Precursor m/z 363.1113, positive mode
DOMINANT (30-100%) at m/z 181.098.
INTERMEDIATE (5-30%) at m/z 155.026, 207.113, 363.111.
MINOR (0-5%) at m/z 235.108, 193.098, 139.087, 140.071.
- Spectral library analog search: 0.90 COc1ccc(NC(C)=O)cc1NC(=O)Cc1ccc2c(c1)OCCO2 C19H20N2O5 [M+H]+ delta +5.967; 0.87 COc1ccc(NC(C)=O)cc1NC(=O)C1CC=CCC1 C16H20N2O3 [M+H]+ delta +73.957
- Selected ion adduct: [M+H]+
- What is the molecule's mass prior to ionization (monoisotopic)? 362.1033
- Formulas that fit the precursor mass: C18H19ClN2O4 (+1.9 ppm), C12H20ClN6O3P (+4.8 ppm), C14H23N2O5PS (-6.9 ppm); 116 CHNOPSFCl formulas within 10 ppm
- MolecularFormula: C18H19ClN2O4
- What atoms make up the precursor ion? C18H20ClN2O4+
- Give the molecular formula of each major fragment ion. 235.108 C12H15N2O3+; 207.113 C11H15N2O2+; 193.098 C10H13N2O2+; 181.098 C9H13N2O2+; 155.026 C8H8ClO+
- Which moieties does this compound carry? amide; methoxy; benzene ring; aryl chloride
- Proposed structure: COc1ccc(NC(C)=O)cc1NC(=O)C(C)Oc1cccc(Cl)c1
- Instrument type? Bruker timsTOF Pro 2
- Energy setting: 20 eV
- CCS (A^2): 188.8
